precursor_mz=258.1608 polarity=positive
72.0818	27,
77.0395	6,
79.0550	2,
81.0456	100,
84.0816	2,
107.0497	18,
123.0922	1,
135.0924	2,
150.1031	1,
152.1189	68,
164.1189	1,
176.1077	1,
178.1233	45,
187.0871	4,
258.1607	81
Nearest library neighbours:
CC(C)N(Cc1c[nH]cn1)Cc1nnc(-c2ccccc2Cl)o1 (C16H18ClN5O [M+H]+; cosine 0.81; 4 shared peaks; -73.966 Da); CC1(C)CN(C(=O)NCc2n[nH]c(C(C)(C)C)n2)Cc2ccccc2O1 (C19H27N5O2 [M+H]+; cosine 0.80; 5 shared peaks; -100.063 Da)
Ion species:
[M+H]+
Formula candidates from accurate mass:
C12H20FN3O2 (-1.7 ppm), C15H19N3O (+2.8 ppm), C14H24ClNO (-4.3 ppm), C9H21F2N3O3 (-6.1 ppm), C8H16FN9 (+8.8 ppm); 8 CHNOPSFCl formulas within 10 ppm
Formula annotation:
C15H19N3O
Structure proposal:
CC1(C)CN(Cc2c[nH]cn2)Cc2ccccc2O1
Instrument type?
Bruker timsTOF Pro 2
CE:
20/40/60 eV combined
Collision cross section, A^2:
157.5
